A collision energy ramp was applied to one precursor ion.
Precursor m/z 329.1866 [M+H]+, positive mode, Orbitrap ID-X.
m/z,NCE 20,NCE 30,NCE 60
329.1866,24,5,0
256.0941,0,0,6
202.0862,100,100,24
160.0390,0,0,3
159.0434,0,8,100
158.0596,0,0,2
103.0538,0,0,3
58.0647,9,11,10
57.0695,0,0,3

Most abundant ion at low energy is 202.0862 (C12H12NO2+); at high energy it is 159.0434 (C10H7O2+).
FRAGMENTS	202.0862 C12H12NO2+, 159.0434 C10H7O2+, 58.0647 C3H8N+
FORMULA	C19H24N2O3
SMILES	CCN1CCC2(CC1)OCCN2C(=O)c1oc2ccccc2c1C
